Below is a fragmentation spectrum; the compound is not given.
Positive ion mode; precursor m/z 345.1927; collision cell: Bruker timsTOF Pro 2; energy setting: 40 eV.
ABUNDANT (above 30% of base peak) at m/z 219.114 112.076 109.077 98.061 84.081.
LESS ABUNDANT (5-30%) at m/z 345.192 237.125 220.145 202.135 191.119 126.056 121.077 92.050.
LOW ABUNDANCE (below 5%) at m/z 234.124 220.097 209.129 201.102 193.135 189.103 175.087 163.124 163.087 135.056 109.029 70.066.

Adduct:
[M+H]+
Elemental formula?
C18H24N4O3
Suggested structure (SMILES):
Cc1cccc(NC(=O)C2CCCN(C(=O)C3CCCC(=O)N3)C2)n1
What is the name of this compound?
N-(6-methylpyridin-2-yl)-1-[(2R)-6-oxopiperidine-2-carbonyl]piperidine-3-carboxamide
